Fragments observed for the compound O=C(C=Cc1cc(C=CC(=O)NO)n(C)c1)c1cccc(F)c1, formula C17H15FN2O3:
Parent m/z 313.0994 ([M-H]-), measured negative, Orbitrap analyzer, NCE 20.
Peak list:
57.9931 13 CNO2-
95.0300 5 C6H4F-
146.0609 14
227.0747 10 C14H10FNO-
242.0979 47 C15H13FNO-
254.0853 17 C15H11FN2O-
269.1088 12 C16H14FN2O-
313.0984 100 C17H14FN2O3-
